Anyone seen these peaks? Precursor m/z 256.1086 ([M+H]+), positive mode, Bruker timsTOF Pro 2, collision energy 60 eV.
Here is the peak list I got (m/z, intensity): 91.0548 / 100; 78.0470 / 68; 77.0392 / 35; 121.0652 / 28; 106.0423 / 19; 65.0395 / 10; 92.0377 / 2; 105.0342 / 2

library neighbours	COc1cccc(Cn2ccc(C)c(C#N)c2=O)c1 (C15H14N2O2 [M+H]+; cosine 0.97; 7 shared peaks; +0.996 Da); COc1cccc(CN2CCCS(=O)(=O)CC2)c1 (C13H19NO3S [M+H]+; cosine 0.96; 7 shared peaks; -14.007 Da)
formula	C14H13N3O2
precursor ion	C14H14N3O2+
fragments	121.0652 C8H9O+; 91.0548 C7H7+; 78.0470 C6H6+; 77.0392 C6H5+; 65.0395 C5H5+
groups	methoxy; benzene ring; pyridine
smiles	COc1cccc(Cn2nc3ccccn3c2=O)c1
